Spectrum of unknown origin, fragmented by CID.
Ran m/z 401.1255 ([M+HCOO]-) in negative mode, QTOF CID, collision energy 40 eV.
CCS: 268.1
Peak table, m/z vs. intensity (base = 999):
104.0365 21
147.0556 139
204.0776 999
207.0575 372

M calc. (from [M+HCOO]-): 401.1255 - 44.9982 = 356.1273 Da
Accurate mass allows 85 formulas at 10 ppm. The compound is C18H17FN4O3 (-3.3 ppm, 12 rings plus double bonds).
Given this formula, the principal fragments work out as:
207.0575 C10H8FN2O2-, loss of C9H10N2O3
204.0776 C10H10N3O2-, loss of C9H8FNO3
147.0556 C8H7N2O-, loss of C11H11FN2O4
Fragment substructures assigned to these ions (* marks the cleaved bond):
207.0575 *C(=O)CNC(=O)NCc1ccc(F)cc1
204.0776 *NCC(=O)Nc1ccc2oc(C)nc2c1
147.0556 *Nc1ccc2oc(C)nc2c1
Output: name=2-({[(4-fluorophenyl)methyl]carbamoyl}amino)-N-(2-methyl-1,3-benzoxazol-5-yl)acetamide; formula=C18H17FN4O3; smiles=c1cc(F)ccc1CNC(=O)NCC(=O)Nc1ccc2oc(C)nc2c1
